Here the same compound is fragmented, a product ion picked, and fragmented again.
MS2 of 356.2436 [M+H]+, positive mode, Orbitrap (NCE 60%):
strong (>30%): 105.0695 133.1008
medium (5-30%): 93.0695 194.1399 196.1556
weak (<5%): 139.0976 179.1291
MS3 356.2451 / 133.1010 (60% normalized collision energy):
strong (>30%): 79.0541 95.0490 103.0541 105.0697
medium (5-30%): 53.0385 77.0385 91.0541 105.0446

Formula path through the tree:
C20H30N5O+, minus C10H17N5O gives C10H13+
{"formula": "C20H29N5O", "smiles": "c1(C)ccc(C(C)(C)C(=O)N2CCC(c3nc(N(C)C)n[nH]3)CC2)cc1"}
